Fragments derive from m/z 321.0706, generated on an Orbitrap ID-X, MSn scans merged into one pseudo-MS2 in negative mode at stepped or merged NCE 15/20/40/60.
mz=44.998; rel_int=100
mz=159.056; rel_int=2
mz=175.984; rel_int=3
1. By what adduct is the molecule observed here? [M+HCOO]-
2. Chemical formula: C11H11F3N2O3
3. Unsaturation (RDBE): 6
4. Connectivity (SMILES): O=C(c1ccnc(OCC(F)(F)F)c1)N1CC(O)C1
